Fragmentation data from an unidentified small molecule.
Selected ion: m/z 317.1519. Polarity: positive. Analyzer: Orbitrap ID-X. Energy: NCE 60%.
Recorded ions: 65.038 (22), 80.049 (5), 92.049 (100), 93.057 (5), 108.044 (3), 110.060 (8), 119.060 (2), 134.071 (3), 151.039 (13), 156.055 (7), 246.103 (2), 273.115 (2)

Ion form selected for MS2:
[M+H]+
Candidate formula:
C18H16N6
Elucidated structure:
Cc1cccc(-n2ncc3c(NCc4cccnc4)ncnc32)c1
